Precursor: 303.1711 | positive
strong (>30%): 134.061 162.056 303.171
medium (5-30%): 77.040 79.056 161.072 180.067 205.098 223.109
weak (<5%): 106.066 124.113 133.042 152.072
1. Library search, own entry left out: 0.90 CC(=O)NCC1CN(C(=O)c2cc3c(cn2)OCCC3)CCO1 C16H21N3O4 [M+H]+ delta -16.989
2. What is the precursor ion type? [M+H]+
3. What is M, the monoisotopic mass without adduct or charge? 302.1630
4. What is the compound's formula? C17H22N2O3
5. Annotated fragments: 223.109 C11H15N2O3+; 205.098 C11H13N2O2+; 162.056 C9H8NO2+; 161.072 C9H9N2O+; 152.072 C8H10NO2+; 134.061 C8H8NO+; 79.056 C6H7+; 77.040 C6H5+
6. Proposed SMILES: O=C(c1cc2c(cn1)OCCC2)N1CCOCC2(CCC2)C1
7. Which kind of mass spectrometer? Bruker timsTOF Pro 2
8. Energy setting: stepped 20/40/60 eV
9. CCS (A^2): 171.9
